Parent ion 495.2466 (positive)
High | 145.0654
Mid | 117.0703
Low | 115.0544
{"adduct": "[2M+H]+", "formula": "C14H17NO3", "smiles": "C(=O)(O)C(C)CNC(=O)c1cccc2c1CCC2", "instrument": "Bruker timsTOF Pro 2", "collision_energy": "60 eV"}
